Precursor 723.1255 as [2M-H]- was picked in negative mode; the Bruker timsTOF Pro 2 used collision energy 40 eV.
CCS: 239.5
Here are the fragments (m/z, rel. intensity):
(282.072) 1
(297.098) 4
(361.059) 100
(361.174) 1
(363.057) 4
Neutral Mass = 362.0660
Formula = C13H13F3N4O3S
Precursor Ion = C26H25F6N8O6S2-
